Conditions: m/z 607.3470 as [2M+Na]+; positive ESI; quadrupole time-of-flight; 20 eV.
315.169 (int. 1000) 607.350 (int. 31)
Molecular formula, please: C16H24N2O3
